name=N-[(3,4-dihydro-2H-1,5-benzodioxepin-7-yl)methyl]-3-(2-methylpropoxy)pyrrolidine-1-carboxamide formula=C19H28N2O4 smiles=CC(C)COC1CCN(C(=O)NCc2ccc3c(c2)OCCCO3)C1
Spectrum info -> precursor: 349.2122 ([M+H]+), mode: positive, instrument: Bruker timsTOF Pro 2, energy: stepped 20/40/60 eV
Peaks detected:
strong (>30%): 135.045 163.076 170.118
medium (5-30%): 107.049 114.056 123.045 144.139 199.145 349.213
weak (<5%): 70.066 117.070 135.082
